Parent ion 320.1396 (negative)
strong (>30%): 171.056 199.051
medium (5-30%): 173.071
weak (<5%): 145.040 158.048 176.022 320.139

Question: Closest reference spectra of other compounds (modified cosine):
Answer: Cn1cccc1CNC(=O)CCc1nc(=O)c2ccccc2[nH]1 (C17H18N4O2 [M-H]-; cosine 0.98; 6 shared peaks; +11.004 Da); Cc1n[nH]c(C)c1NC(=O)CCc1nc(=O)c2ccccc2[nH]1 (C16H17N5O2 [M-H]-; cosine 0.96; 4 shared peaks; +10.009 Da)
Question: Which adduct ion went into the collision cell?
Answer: [M-H]-
Question: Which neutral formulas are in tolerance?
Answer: C19H19N3O2 (-2.6 ppm), C10H21FN7O2P (-3.0 ppm), C12H19N9S (-4.8 ppm); 18 CHNOPSFCl formulas within 5 ppm
Question: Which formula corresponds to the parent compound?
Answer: C19H19N3O2
Question: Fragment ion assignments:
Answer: 199.051 C11H7N2O2-, 173.071 C10H9N2O-, 171.056 C10H7N2O-
Question: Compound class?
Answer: Benzodiazines
Question: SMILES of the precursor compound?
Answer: CC(NC(=O)CCc1nc2ccccc2c(=O)[nH]1)c1ccccc1
Question: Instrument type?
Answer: Orbitrap ID-X
Question: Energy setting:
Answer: NCE 45%
